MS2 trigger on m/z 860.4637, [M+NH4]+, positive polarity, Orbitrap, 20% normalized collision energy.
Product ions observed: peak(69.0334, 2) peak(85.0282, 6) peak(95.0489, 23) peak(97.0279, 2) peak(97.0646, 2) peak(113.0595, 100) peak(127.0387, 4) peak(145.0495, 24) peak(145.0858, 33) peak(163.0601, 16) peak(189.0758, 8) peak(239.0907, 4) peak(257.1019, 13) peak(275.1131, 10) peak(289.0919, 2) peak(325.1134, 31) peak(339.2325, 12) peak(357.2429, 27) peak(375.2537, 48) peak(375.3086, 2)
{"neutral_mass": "842.4300", "fragments": "375.2537 C23H35O4+; 145.0858 C7H13O3+; 113.0595 C6H9O2+", "formula": "C42H66O17", "np_class": "Terpenoids; Steroids", "name": "Echujin", "smiles": "COC1CC(OC2CCC3(C)C(CCC4C3CCC3(C)C(C5=CC(=O)OC5)CCC43O)C2)OC(C)C1OC1OC(COC2OC(CO)C(O)C(O)C2O)C(O)C(O)C1O"}
